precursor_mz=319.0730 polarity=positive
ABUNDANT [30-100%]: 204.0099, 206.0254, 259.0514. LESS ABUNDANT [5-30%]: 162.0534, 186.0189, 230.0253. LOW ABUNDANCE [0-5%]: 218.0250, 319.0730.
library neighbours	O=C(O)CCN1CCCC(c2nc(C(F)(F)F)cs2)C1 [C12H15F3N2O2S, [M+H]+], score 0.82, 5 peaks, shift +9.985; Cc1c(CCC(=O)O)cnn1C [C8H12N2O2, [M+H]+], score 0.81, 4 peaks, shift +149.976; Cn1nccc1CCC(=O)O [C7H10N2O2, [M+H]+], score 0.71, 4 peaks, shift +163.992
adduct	[M+H]+
neutral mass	318.0650
formula	C13H13F3N2O2S
fragments	259.0514 C11H10F3N2S+; 206.0254 C8H7F3NS+; 204.0099 C8H5F3NS+
groups	amide, methoxy, nitrile, thioether, benzene ring, trifluoromethyl
smiles	COCC(=O)Nc1cc(C(F)(F)F)ccc1SCCC#N
name	N-{2-[(2-cyanoethyl)sulfanyl]-5-(trifluoromethyl)phenyl}-2-methoxyacetamide
instrument	Bruker timsTOF Pro 2
collision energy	stepped 20/40/60 eV
ccs	167.1
